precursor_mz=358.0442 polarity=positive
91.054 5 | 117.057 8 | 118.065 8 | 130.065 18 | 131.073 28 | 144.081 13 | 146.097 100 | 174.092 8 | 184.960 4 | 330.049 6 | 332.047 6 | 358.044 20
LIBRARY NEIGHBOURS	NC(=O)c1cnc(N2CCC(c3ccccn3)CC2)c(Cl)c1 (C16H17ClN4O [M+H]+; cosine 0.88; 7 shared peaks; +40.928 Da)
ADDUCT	[M+H-H2O]+
FORMULA	C18H18BrNO3
NAME	2-[4-bromo-2-(hydroxymethyl)phenoxy]-1-(2-methyl-2,3-dihydro-1H-indol-1-yl)ethan-1-one
SMILES	CC1Cc2ccccc2N1C(=O)COc1ccc(Br)cc1CO
INSTRUMENT	Bruker timsTOF Pro 2
COLLISION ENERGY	stepped 20/40/60 eV
CCS	175.2
